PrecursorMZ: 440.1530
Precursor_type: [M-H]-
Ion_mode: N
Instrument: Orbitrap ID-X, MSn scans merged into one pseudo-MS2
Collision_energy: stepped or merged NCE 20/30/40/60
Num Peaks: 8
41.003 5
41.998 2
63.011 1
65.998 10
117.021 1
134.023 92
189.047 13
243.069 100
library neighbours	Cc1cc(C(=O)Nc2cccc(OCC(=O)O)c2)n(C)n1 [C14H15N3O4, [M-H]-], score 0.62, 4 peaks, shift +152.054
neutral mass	441.1601
candidate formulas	C25H20FN5O2 (+0.4 ppm), C14H25F2N7O5S (-0.7 ppm), C16H32Cl2F3N3OS (+1.7 ppm), C16H28FN3O8S (+4.9 ppm); 101 CHNOPSFCl formulas within 5 ppm
formula	C25H20FN5O2
fragments	243.069 C12H8FN4O-, 134.023 C5H2N4O-, 41.003 C2HO-
rdbe	18
smiles	O=C(NCCn1ncc2c(=O)n(Cc3ccc(F)cc3)cnc21)c1cccc2ccccc12
